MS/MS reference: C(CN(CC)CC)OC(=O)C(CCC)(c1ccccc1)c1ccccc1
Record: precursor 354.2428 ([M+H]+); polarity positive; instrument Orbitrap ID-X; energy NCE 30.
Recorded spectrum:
# Moderate, 5 to 30%
281.154 [C19H21O2+]	354.243 [C23H32NO2+]
# Major, over 30%
209.133 [C16H17+]	105.070	167.086 [C13H11+]	100.112 [C6H14N+]	91.054	131.086 [C10H11+]
